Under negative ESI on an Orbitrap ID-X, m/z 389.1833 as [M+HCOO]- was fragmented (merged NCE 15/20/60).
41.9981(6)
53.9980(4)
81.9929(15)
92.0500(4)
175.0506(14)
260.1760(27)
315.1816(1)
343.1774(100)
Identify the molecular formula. C18H24N4O3. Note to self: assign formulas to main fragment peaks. 343.1774 C18H23N4O3-; 260.1760 C15H22N3O-; 175.0506 C9H7N2O2-; 81.9929 C3NO2-; 41.9981 CNO-. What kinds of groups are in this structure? amide; lactam; tertiary amine; benzene ring; piperidine. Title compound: N-[2-(1-methylpiperidin-4-yl)ethyl]-2,5-dioxo-2,3,4,5-tetrahydro-1H-1,4-benzodiazepine-8-carboxamide. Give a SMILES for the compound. CN1CCC(CCNC(=O)c2ccc3c(c2)NC(=O)CNC3=O)CC1.
